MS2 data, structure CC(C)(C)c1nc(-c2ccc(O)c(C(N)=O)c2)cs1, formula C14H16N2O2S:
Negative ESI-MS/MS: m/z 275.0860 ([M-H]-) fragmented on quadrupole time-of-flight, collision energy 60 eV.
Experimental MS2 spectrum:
# M/Z,I(rel),label
116.027,2,
117.034,13,
118.030,3,C7H4NO-
120.004,7,
121.011,3,C7H5S-
142.030,4,
145.000,5,C8H3NS-
147.999,100,
172.994,57,C9H3NOS-
174.002,27,C9H4NOS-
216.049,6,C12H10NOS-
241.044,11,C13H9N2OS-
